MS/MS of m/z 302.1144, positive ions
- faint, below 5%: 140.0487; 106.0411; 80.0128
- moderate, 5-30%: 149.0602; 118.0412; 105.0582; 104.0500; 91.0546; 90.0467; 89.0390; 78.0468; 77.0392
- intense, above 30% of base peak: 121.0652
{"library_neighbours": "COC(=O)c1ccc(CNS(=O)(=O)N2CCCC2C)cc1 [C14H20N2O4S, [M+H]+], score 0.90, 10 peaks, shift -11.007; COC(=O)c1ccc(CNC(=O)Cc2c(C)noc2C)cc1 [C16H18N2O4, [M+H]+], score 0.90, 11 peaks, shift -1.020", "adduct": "[M+H]+", "candidate_formulas": "C15H21ClFNS (+1.3 ppm), C11H22F2NO2PS (-1.9 ppm), C15H15N3O4 (+2.9 ppm), C16H16FN3S (+7.4 ppm), C14H18F2NO2P (+9.3 ppm); 39 CHNOPSFCl formulas within 10 ppm", "formula": "C15H15N3O4", "fragments": "121.0652 C8H9O+; 118.0412 C6H4N3+; 105.0582 C7H7N+; 91.0546 C7H7+; 90.0467 C7H6+; 89.0390 C7H5+; 78.0468 C6H6+; 77.0392 C6H5+", "smiles": "COC(=O)c1ccc(CNC(=O)c2ccc(=O)n(C)n2)cc1", "instrument": "Bruker timsTOF Pro 2", "collision_energy": "60 eV", "ccs": "182.8"}
